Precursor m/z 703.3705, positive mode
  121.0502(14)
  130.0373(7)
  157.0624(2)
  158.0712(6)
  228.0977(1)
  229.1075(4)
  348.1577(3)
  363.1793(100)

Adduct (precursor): [2M+Na]+
MONOISOTOPIC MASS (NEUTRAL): 340.1899
Which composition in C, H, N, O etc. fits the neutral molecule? C19H24N4O2
Precursor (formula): C38H48N8NaO4+
Annotation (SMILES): Cc1cc(C)c(OCC(=O)N2CCN(c3cnccn3)CC2)c(C)c1
Instrument: Bruker timsTOF Pro 2
Which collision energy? 60 eV
Collision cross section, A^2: 285.1
